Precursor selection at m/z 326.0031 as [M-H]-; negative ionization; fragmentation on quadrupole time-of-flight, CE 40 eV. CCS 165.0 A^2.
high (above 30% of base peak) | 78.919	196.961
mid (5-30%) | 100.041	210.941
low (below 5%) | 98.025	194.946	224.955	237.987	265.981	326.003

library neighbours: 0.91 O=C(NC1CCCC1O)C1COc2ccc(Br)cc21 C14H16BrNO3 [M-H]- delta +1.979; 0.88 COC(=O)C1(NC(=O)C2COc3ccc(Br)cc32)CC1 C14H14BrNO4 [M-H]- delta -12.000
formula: C13H14BrNO4
diagnostic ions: 78.919 = bromide
smiles: O=C(NC1COCC1O)C1COc2ccc(Br)cc21
name: rac-5-bromo-N-[(3R,4S)-4-hydroxyoxolan-3-yl]-2,3-dihydro-1-benzofuran-3-carboxamide
